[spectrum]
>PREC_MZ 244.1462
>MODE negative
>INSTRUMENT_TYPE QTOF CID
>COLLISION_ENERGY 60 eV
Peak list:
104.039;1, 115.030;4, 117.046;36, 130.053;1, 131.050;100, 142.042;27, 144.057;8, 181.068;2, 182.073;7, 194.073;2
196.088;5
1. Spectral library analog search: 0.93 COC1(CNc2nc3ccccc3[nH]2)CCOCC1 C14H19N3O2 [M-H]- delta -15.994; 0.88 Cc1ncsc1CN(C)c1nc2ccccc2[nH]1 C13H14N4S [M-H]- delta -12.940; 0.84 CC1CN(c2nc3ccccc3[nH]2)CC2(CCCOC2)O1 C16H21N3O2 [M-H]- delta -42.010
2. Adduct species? [M-H]-
3. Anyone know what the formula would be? C14H19N3O
4. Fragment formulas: 196.088 C12H10N3-; 182.073 C11H8N3-; 144.057 C8H6N3-; 117.046 C7H5N2-; 115.030 C7H3N2-
5. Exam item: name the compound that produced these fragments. N-{[1-(2-methoxyethyl)cyclopropyl]methyl}-1H-1,3-benzodiazol-2-amine
6. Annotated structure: COCCC1(CNc2nc3ccccc3[nH]2)CC1
